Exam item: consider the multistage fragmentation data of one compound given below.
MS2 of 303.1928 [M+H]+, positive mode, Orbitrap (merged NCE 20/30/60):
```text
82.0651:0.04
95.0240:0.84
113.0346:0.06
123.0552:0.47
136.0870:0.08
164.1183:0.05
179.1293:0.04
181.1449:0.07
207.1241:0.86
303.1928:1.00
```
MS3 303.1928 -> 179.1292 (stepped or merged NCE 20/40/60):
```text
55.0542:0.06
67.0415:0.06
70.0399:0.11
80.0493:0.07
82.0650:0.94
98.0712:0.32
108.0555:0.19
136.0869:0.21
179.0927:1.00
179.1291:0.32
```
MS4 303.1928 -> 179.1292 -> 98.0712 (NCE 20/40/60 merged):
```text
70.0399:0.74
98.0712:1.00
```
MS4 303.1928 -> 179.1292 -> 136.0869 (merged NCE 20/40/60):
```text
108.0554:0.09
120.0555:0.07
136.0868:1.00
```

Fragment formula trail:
C15H23N6O+ -(C6H8N2O)-> C9H15N4+ -(C5H7N)-> C4H8N3+
C15H23N6O+ -(C6H8N2O)-> C9H15N4+ -(C2H5N)-> C7H10N3+
From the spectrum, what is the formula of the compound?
C15H22N6O
Known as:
1-(1-ETHYL-1H-PYRAZOLE-5-CARBONYL)-4-(4-ETHYL-4H-1,2,4-TRIAZOL-3-YL)PIPERIDINE
Can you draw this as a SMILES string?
CCn1cnnc1C1CCN(C(=O)c2ccnn2CC)CC1
